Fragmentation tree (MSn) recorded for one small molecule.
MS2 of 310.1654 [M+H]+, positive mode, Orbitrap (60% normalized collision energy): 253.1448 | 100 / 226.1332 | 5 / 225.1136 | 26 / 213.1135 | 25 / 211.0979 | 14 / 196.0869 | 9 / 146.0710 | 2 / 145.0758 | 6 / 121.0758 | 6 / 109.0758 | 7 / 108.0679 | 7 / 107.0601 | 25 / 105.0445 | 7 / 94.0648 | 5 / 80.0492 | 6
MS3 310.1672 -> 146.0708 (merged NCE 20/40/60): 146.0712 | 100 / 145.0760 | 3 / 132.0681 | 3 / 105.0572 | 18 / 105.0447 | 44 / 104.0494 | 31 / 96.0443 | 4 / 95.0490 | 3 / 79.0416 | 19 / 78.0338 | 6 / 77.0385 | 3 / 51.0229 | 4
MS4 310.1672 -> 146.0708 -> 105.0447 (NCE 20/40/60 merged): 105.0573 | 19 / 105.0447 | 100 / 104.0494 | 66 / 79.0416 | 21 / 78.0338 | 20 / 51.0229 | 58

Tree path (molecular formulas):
C17H20N5O+ -(C9H12N2O)-> C8H8N3+ -(C2H3N)-> C6H5N2+
formula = C17H19N5O
smiles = CC1=NOC(CNc2nc(-c3cccnc3)nc3c2CCC3)C1
